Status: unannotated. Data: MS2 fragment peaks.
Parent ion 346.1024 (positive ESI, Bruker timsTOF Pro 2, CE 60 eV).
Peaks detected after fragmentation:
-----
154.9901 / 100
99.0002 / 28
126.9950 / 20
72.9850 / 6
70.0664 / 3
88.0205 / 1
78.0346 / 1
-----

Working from [M+H]+: M = 346.1024 - 1.0073 = 345.0951 Da.
81 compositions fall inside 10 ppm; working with C16H18ClF2NO3 (+2.3 ppm; RDBE 7).
Sub-formulas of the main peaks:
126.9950 C6H4ClO+, loss of C10H15F2NO2
99.0002 C5H4Cl+, loss of C11H15F2NO3
70.0664 C4H8N+, loss of C12H11ClF2O3; pyrrolinium (proline/pyrrolidine immonium)
For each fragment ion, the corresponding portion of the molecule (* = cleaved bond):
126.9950 *Oc1ccc(*)c(Cl)c1
70.0664 *C1CCN(*)C1
Pretty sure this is O=C(c1ccc(OC2CCC2)cc1Cl)N1CCC(OC(F)F)C1 - formula checks out as C16H18ClF2NO3.
